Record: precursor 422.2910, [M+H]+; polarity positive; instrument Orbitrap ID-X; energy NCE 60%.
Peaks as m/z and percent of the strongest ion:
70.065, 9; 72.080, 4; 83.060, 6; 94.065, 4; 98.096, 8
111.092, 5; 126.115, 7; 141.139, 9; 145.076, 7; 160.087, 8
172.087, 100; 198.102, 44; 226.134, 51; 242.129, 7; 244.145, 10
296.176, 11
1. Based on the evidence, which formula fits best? C25H35N5O
2. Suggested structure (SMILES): Cc1nnc(N2CCC(OCC#CCN3CCN(C(C)C)CC3)CC2)c2ccccc12
